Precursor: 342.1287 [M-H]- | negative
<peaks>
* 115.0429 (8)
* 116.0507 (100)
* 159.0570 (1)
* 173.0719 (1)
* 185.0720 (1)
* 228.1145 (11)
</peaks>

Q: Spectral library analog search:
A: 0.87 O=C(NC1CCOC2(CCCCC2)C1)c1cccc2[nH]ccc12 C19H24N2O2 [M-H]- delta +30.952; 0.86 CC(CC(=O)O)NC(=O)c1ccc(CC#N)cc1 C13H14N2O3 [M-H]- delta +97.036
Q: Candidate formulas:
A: C13H24F3N3S2 (-1.2 ppm), C18H21N3O2S (+1.5 ppm), C14H27ClFNO3S (-7.1 ppm); 60 CHNOPSFCl formulas within 10 ppm
Q: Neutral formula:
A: C18H21N3O2S
Q: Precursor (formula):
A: C18H20N3O2S-
Q: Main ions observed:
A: 228.1145 C13H14N3O-, 116.0507 C8H6N-, 115.0429 C8H5N-
Q: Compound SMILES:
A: C=CCSCC(=O)N1CCN(C(=O)c2cc3ccccc3[nH]2)CC1
Q: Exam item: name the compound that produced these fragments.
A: 1-[4-(1H-indole-2-carbonyl)piperazin-1-yl]-2-(prop-2-en-1-ylsulfanyl)ethan-1-one
Q: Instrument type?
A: Bruker timsTOF Pro 2
Q: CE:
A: 60 eV
Q: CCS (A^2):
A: 189.4
